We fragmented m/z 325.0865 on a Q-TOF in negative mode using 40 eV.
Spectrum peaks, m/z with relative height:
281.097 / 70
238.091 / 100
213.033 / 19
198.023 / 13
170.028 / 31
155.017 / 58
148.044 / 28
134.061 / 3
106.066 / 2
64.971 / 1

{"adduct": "[M-H]-", "formula": "C14H18N2O5S", "smiles": "Cc1ccc(S(=O)(=O)N2CCCC(C(=O)O)C2)cc1C(N)=O"}
